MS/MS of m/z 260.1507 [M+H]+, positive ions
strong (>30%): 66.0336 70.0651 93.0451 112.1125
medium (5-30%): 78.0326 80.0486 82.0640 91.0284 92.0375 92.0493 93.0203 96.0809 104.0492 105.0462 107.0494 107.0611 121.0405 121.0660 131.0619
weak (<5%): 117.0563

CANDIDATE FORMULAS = C13H17N5O (+0.4 ppm), C13H25NS2 (+2.2 ppm), C8H17F4N5 (+5.5 ppm), C12H21NO5 (+5.6 ppm), C7H19F2N5O3 (-8.4 ppm); 8 CHNOPSFCl formulas within 10 ppm
FORMULA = C13H17N5O
GROUPS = amide, pyridine, piperidine
SMILES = CC1CC(C)CCN1C(=O)c1ccc2nnnn2c1
INSTRUMENT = Bruker timsTOF Pro 2
COLLISION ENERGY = 60 eV
CCS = 165.4
